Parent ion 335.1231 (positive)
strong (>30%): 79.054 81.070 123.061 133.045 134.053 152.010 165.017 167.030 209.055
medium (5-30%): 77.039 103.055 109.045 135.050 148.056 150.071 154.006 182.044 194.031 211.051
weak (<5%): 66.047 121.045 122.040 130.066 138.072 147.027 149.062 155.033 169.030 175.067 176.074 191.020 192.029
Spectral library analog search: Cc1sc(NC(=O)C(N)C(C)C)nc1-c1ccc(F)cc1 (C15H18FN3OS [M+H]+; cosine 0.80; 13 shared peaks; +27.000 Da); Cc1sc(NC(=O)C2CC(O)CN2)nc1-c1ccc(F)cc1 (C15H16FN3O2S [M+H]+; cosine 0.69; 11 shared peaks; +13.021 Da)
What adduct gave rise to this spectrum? [M+H]+
Neutral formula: C17H19FN2O2S
double_bond_equivalents: 9
Elucidated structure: Cc1sc(NC(=O)C2CCC(O)CC2)nc1-c1ccc(F)cc1
Instrument: Bruker timsTOF Pro 2
Which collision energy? 60 eV
Collision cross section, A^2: 185.3
